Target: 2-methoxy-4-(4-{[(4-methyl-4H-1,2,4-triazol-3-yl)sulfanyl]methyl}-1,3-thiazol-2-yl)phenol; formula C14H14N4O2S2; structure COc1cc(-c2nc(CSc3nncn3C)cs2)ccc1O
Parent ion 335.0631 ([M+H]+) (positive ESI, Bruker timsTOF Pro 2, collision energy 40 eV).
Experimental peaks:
-----
220.043 100 = C11H10NO2S+
150.056 63
188.017 13 = C10H6NOS+
70.996 10
205.020 8
135.032 3
160.022 3 = C9H6NS+
-----
CCS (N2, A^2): 171.9
